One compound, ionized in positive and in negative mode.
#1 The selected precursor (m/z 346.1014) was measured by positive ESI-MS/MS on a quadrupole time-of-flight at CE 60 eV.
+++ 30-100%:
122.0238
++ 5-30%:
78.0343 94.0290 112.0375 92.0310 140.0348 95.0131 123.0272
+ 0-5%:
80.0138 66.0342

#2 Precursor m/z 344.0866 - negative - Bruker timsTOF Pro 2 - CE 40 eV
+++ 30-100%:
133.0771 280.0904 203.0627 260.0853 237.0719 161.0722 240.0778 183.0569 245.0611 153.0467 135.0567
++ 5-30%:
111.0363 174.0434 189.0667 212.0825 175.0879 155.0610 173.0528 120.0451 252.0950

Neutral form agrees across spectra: 345.0941 from 346.1014 as [M+H]+, 345.0939 from 344.0866 as [M-H]-.
What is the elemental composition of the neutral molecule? C14H14F3N3O4. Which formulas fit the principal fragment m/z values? from the [M+H]+ precursor, 122.0238 C6H4NO2+; 112.0375 C3H5F3N+; 94.0290 C5H4NO+; 92.0310 C3H4F2N+; 78.0343 C5H4N+. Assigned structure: CN(C(=O)c1ccc(C(=O)O)cn1)C1CCN(CC(F)(F)F)C1=O.
